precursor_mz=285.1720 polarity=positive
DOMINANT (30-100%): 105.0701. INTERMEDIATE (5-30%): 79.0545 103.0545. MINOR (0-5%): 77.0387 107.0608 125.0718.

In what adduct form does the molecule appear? [M+H]+
Candidate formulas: C13H21FN4O2 (-0.5 ppm), C8H22ClFN8 (+2.6 ppm), C16H20N4O (+3.6 ppm), C10H22F2N4O3 (-4.5 ppm); 16 CHNOPSFCl formulas within 10 ppm
What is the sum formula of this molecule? C16H20N4O
Any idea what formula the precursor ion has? C16H21N4O+
Structure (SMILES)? Cc1ccc(CNC(=O)CN2CC(n3cccn3)C2)cc1
Compound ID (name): N-[(4-methylphenyl)methyl]-2-[3-(1H-pyrazol-1-yl)azetidin-1-yl]acetamide
Which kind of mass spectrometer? Bruker timsTOF Pro 2
Collision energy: 40 eV
